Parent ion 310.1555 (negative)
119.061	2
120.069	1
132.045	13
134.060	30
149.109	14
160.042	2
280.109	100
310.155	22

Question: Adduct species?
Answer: [M-H]-
Question: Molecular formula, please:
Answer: C18H21N3O2
Question: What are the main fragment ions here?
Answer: 280.109 C16H14N3O2-, 149.109 C9H13N2-, 134.060 C8H8NO-, 132.045 C8H6NO-
Question: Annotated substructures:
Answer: amide; aniline nitrogen; benzene ring; pyridine
Question: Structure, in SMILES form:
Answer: CCN(C)c1cccc(NC(=O)c2cc3c([nH]c2=O)CCC3)c1
Question: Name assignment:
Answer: N-{3-[ethyl(methyl)amino]phenyl}-2-oxo-1H,2H,5H,6H,7H-cyclopenta[b]pyridine-3-carboxamide
Question: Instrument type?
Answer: Bruker timsTOF Pro 2
Question: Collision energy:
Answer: 40 eV
Question: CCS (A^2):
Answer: 250.9
